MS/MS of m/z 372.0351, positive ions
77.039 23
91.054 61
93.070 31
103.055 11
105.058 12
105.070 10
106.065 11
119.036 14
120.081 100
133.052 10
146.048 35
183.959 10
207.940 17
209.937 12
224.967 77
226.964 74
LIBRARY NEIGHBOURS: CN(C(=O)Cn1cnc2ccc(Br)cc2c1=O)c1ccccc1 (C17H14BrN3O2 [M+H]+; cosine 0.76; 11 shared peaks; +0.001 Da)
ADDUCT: [M+H]+
NEUTRAL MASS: 371.0269
FORMULA: C17H14BrN3O2
FRAGMENTS: 224.967 C8H6BrN2O+; 146.048 C8H6N2O+; 120.081 C8H10N+; 93.070 C7H9+; 91.054 C7H7+
RDBE: 12
NAME: 2-(6-bromo-4-oxo-3,4-dihydroquinazolin-3-yl)-N-(2-methylphenyl)acetamide
SMILES: Cc1ccccc1NC(=O)Cn1cnc2ccc(Br)cc2c1=O
INSTRUMENT: Bruker timsTOF Pro 2
COLLISION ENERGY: 60 eV
CCS: 180.2
